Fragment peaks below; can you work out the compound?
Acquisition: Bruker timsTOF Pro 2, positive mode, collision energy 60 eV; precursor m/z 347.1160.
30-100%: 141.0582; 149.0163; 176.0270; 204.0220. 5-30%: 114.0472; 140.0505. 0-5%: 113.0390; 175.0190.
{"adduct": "[M+H]+", "formula": "C18H19ClN2O3", "groups": "carboxylic acid; amide; benzene ring; pyridine; piperidine; aryl chloride", "smiles": "Cc1ccc2cc(Cl)cc(C(=O)N3CC(C(=O)O)CCC3C)c2n1"}
